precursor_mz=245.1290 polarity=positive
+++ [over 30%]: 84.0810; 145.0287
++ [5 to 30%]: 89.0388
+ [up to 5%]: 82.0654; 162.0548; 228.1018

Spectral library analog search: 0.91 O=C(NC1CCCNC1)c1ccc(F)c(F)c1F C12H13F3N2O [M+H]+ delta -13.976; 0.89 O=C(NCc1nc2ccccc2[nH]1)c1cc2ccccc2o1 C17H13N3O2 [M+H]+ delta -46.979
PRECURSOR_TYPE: [M+H]+
Determine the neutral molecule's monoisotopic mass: 244.1212
What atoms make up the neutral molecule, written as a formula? C14H16N2O2
Parent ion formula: C14H17N2O2+
What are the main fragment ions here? 228.1018 C14H14NO2+; 145.0287 C9H5O2+; 89.0388 C7H5+; 84.0810 C5H10N+
Losses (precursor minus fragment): H3N (ammonia) to 228.1018
Structural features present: amide; secondary amine; benzene ring; piperidine; furan
Suggested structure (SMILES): O=C(NC1CCCNC1)c1cc2ccccc2o1
Instrument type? Bruker timsTOF Pro 2
Collision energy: 40 eV
Collision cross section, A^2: 160.5
